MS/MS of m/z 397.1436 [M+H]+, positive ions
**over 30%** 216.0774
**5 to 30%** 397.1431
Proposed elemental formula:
C21H21ClN4O2
Which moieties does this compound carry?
amide, aniline nitrogen, benzene ring, pyridine, piperazine, aryl chloride
Structure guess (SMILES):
CC1(C)CN(c2ccc(Cl)cc2)CCN1C(=O)c1coc(-c2cccnc2)n1
MS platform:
Bruker timsTOF Pro 2
Energy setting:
20 eV
Collision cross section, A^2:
198.5
